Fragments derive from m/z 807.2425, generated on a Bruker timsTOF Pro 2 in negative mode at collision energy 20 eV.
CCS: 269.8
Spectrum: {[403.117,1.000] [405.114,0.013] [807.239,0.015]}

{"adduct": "[2M-H]-", "formula": "C19H21ClN4O4"}
